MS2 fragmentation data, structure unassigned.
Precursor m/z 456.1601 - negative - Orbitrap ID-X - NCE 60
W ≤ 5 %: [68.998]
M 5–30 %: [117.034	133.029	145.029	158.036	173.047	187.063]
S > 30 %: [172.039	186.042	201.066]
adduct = [M-H]-
formula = C23H27N3O5S
groups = methoxy, sulfonamide, benzene ring
smiles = COc1ccc(-c2ccc(=O)n(CCNS(=O)(=O)c3cc(C)c(OC)c(C)c3C)n2)cc1
